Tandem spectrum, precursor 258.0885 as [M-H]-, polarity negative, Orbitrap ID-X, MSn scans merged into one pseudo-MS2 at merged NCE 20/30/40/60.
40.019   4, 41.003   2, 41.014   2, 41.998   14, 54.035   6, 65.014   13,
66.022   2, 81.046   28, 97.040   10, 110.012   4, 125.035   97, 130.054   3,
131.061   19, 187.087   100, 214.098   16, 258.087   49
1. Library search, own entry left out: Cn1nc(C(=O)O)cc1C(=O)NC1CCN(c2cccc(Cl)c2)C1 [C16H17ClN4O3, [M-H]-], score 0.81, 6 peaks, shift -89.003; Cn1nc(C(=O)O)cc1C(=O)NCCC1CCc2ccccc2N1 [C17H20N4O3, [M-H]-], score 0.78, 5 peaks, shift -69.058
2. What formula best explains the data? C13H13N3O3
3. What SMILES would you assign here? Cc1ccc(NC(=O)c2cc(C(=O)O)nn2C)cc1
